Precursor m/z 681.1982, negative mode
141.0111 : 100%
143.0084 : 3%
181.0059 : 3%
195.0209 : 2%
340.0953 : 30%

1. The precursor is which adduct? [2M-H]-
2. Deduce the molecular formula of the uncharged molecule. C16H20ClNO5
3. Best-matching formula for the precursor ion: C32H39Cl2N2O10-
4. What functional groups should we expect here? carboxylic acid; amide; benzene ring; aryl chloride
5. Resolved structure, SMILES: Cc1cc(Cl)ccc1OCC(=O)N(CC(=O)O)C1CCOCC1
6. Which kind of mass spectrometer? Bruker timsTOF Pro 2
7. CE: 40 eV
8. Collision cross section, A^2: 257.3
